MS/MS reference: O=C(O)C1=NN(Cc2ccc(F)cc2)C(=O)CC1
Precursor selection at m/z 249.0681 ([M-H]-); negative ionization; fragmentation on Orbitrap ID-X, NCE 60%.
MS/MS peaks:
m/z (Th)     rel. int. %  ion
--------------------------------------
41.9981      21           CNO-
52.0188      24           C3H2N-
75.0235      12           C6H3-
93.0342      6
95.0297      100          C6H4F-
120.0251     3            C7H3FN-
139.0195     4
